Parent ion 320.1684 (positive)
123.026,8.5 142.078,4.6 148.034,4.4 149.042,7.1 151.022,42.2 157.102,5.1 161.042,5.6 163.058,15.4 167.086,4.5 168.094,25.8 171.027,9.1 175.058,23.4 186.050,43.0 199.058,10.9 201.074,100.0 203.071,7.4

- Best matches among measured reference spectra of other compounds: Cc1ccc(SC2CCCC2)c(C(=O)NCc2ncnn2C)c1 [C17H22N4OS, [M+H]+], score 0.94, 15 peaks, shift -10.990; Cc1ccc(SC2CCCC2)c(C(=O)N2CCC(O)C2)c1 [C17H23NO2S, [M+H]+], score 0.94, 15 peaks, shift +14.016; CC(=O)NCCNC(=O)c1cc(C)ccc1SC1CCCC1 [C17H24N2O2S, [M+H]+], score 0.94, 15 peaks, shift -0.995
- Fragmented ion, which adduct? [M+H]+
- Possible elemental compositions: C18H25NO2S (+1.6 ppm), C13H25F4NOS (+5.7 ppm), C15H29NO2S2 (-8.9 ppm); 27 CHNOPSFCl formulas within 10 ppm
- Identify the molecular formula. C18H25NO2S
- Propose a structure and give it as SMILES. Cc1ccc(SC2CCCC2)c(C(=O)N2CCC(O)CC2)c1
- Instrument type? Bruker timsTOF Pro 2
- CE: 40 eV
- CCS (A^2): 178.1
